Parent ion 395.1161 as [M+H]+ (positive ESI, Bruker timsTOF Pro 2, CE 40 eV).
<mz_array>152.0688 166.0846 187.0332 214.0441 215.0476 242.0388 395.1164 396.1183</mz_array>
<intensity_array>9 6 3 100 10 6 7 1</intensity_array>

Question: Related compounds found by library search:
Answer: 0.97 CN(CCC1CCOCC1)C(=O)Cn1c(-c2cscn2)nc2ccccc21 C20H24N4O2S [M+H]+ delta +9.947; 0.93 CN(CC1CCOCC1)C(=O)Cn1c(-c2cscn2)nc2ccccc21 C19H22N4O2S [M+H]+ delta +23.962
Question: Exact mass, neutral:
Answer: 394.1075
Question: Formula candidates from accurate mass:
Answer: C19H22O7S (+0.5 ppm), C18H17F3N4OS (+3.3 ppm), C10H23ClN4O10 (-3.7 ppm), C15H15F5N4O3 (+6.1 ppm), C14H26Cl2F2N2O2S (+7.1 ppm); 188 CHNOPSFCl formulas within 10 ppm
Question: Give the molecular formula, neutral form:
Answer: C18H17F3N4OS
Question: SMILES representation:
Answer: c1ccc2c(c1)nc(-c1cscn1)n2CC(=O)N1CCCC(C(F)(F)F)C1
